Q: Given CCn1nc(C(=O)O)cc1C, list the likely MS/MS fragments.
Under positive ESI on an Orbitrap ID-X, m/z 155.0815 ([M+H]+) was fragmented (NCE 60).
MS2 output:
42.0337[2%]
51.0227[2%]
53.0020[9%]
53.0383[56%]
54.0336[49%]
109.0393[100%] = C5H5N2O+
127.0498[67%] = C5H7N2O2+
137.0706[4%] = C7H9N2O+
155.0811[4%] = C7H11N2O2+
